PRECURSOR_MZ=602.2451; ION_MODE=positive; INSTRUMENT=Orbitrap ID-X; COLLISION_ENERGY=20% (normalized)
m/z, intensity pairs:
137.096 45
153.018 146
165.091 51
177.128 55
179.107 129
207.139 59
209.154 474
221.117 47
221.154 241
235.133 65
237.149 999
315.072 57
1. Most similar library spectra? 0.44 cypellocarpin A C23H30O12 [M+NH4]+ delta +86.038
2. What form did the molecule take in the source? [M+NH4]+
3. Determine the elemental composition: C27H36O14
4. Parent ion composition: C27H40NO14+
5. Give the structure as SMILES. C(C)(C)(O)C=C1C(=O)C(C)(C)C(=O)C(C)(C)C1(O)OC1OC(COC(=O)c2cc(O)c(O)c(O)c2)C(O)C(O)C1O
